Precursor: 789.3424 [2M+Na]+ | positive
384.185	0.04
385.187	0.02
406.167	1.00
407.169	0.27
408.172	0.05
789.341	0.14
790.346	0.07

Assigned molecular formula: C20H22FN5O2
Instrument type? Bruker timsTOF Pro 2
Which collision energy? 20 eV
Collision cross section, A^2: 270.9
